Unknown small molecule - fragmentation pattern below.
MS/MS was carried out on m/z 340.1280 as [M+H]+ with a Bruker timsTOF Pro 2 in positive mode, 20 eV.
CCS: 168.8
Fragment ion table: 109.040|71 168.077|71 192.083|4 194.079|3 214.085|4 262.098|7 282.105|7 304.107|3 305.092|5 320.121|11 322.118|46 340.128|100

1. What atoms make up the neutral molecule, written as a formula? C16H16F3N3O2
2. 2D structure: Cn1cnc(C(=O)N2CC(O)CC2c2ccccc2C(F)(F)F)c1
